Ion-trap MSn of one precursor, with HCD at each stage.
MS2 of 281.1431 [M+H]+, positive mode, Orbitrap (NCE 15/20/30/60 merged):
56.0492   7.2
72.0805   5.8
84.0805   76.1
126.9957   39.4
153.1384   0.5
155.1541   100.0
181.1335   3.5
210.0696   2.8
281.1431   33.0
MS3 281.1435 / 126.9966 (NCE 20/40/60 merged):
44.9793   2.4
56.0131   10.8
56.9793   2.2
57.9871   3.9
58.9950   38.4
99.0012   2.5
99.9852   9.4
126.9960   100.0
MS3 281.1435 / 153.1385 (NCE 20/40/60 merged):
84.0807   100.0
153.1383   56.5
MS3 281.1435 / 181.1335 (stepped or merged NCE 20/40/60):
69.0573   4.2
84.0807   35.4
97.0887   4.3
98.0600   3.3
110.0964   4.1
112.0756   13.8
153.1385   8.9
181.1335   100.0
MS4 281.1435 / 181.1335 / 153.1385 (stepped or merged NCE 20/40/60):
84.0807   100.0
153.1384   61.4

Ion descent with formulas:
C13H21N4OS+, minus C9H18N2 gives C4H3N2OS+
C13H21N4OS+, minus C4H4N2OS gives C9H17N2+
C13H21N4OS+, minus C3H4N2S gives C10H17N2O+, minus CO gives C9H17N2+
1. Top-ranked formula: C13H20N4OS
2. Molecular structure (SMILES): O=C(Nc1nccs1)N1CCCC1CN1CCCC1
3. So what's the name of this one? 2-[(pyrrolidin-1-yl)methyl]-N-(1,3-thiazol-2-yl)pyrrolidine-1-carboxamide
